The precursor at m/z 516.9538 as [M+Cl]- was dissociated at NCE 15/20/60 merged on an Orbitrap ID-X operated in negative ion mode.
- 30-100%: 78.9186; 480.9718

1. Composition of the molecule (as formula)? C19H20Br2N2O3
2. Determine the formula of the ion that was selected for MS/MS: C19H20Br2ClN2O3-
3. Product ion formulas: 78.9186 Br-
4. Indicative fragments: 78.9186 = bromide
5. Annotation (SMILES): CC1(C)OCC(NC(=O)Nc2ccc(Br)cc2Br)C(c2ccccc2)O1
